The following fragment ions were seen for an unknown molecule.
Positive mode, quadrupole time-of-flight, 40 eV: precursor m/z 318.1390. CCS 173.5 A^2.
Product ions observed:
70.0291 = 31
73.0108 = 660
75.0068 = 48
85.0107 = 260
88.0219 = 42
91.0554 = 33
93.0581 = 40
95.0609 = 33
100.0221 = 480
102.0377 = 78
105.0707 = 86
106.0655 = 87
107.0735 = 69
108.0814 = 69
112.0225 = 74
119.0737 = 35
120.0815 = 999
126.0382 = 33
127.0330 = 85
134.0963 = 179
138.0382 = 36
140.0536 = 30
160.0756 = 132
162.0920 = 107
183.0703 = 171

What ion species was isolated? [M+H]+
Elemental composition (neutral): C15H19N5OS
Which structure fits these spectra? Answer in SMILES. C1(n2nnnc2CSC(C)C(=O)N(C)c2ccccc2)CC1
